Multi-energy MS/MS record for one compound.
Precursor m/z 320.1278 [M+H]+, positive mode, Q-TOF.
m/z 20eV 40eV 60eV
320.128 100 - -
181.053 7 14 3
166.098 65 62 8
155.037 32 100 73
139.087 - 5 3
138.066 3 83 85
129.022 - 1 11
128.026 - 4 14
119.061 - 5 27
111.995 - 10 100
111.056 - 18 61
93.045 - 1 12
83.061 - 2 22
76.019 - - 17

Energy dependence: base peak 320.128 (C15H19ClN5O+) at low CE -> 111.995 (C5H3ClN+) at high CE.
FRAGMENTS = 181.053 C9H10ClN2+, 166.098 C8H12N3O+, 155.037 C7H8ClN2+, 138.066 C6H8N3O+, 129.022 C5H6ClN2+, 119.061 C7H7N2+, 111.995 C5H3ClN+, 111.056 C5H7N2O+
FORMULA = C15H18ClN5O
SMILES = C1CN(c2ccc(Cl)cn2)CCN1c1nccn(CC)c1=O
